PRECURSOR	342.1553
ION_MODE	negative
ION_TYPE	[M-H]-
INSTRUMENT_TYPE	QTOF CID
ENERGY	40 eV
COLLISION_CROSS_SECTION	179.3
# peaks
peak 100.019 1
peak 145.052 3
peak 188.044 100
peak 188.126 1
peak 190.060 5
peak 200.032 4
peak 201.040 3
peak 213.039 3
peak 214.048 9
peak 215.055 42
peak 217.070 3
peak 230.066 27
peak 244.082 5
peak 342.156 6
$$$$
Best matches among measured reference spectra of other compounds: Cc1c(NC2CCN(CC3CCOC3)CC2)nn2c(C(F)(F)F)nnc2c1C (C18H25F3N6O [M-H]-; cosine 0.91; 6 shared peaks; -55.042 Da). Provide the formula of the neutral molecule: C15H20F3N5O. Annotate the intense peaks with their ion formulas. 244.082 C9H9F3N5-, 230.066 C8H7F3N5-, 215.055 C8H6F3N4-, 201.040 C7H4F3N4-. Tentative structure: Cc1c(NCC2(O)CCCCC2)nn2c(C(F)(F)F)nnc2c1C. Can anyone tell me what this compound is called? 1-({[7,8-dimethyl-3-(trifluoromethyl)-[1,2,4]triazolo[4,3-b]pyridazin-6-yl]amino}methyl)cyclohexan-1-ol.
